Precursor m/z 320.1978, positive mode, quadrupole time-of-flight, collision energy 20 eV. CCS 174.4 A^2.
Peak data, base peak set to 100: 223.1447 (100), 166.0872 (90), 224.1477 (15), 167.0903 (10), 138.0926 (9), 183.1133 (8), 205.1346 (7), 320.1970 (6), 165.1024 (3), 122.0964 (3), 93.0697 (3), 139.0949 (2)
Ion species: [M+H]+
Neutral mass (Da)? 319.1896
What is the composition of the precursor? C17H26N3O3+
MS2 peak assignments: 223.1447 C12H19N2O2+; 166.0872 C9H12NO2+; 138.0926 C8H12NO+
Give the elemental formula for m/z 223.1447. C12H19N2O2+
Q: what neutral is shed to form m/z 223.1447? C5H7NO
Top-ranked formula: C17H25N3O3
Double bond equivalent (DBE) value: 7
Contained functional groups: alcohol; urea; pyrrolidine
Q: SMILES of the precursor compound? CCC(NC(=O)N1CC2CC3CC2C1C3O)c1c(C)noc1C
